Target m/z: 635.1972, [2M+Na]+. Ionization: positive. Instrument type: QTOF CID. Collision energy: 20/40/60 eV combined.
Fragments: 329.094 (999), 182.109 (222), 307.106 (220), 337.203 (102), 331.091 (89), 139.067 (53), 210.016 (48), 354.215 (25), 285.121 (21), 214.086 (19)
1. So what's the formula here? C15H18N2O3S
2. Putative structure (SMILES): C#CCCCC(=O)Nc1ccc(C(=O)N=S(C)(C)=O)cc1
